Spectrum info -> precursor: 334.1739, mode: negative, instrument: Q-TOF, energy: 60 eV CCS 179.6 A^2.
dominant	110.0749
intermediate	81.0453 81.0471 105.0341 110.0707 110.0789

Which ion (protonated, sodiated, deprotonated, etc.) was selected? [M-H]-
Which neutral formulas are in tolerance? C18H23F2N3O (+0.8 ppm), C8H24F3N9S (-4.7 ppm), C17H25N3O4 (-9.9 ppm); 28 CHNOPSFCl formulas within 10 ppm
Suggest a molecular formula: C18H23F2N3O
Peak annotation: 110.0707 C5H8N3-; 81.0453 C4H5N2-
Structure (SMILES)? CCC(C)C(C(=O)NCCc1nccn1C(F)F)c1ccccc1
Title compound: N-{2-[1-(difluoromethyl)-1H-imidazol-2-yl]ethyl}-3-methyl-2-phenylpentanamide
